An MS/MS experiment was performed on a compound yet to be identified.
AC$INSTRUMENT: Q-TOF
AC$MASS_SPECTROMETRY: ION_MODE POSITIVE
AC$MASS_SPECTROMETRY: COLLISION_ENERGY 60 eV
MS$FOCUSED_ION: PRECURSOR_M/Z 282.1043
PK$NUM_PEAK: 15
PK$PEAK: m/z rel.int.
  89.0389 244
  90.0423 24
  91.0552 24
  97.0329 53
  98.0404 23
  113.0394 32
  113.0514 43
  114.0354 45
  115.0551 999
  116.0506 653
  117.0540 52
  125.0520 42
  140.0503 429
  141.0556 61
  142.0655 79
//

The [M+H]+ assignment implies a neutral mass of 282.1043 - 1.0073 = 281.0970 Da.
Mass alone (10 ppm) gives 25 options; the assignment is C16H12FN3O, error +2.1 ppm, RDBE 12.
Main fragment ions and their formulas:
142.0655 C10H8N+, loss of C6H5FN2O
125.0520 C6H6FN2+, loss of C10H7NO
113.0514 C5H6FN2+, loss of C11H7NO
97.0329 C5H4FN+, loss of C11H9N2O
Substructure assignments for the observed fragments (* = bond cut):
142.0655 *C1(c2ccc(C#N)cc2)CC1
113.0514 *Nc1ccncc1F
97.0329 *c1ccncc1F
The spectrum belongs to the C16H12FN3O compound N#Cc1ccc(C2(C(=O)Nc3ccncc3F)CC2)cc1.
